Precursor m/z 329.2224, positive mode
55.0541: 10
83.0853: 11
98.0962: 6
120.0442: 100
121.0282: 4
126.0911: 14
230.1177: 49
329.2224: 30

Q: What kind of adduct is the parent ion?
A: [M+H]+
Q: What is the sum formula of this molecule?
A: C20H28N2O2
Q: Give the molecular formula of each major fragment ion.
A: 230.1177 C14H16NO2+, 126.0911 C7H12NO+, 120.0442 C7H6NO+
Q: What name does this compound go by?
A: N-[4-(1-azepanylcarbonyl)phenyl]cyclohexanecarboxamide
Q: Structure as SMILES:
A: O=C(Nc1ccc(C(=O)N2CCCCCC2)cc1)C1CCCCC1
Q: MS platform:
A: Orbitrap ID-X
Q: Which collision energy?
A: 45% (normalized)
